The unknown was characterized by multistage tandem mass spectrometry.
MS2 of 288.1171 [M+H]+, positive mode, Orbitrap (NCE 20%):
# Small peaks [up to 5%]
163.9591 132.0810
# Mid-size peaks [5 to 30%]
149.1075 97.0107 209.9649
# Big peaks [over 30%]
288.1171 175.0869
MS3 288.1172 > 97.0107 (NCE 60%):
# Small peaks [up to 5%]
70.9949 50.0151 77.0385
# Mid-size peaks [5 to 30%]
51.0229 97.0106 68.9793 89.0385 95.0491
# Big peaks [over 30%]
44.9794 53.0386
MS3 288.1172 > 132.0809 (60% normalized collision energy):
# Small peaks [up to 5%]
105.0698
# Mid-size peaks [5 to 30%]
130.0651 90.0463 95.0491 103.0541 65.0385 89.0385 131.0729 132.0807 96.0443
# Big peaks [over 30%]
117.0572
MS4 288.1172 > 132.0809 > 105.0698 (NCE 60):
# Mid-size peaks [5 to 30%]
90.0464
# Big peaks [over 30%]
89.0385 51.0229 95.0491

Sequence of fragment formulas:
C15H18N3OS+ -(C10H13N3O)-> C5H5S+
C15H18N3OS+ -(C6H8N2OS)-> C9H10N+ -(CHN)-> C8H9+
formula: C15H17N3OS
smiles: O=C(NCc1ccsc1)N1CCCC1c1cccnc1
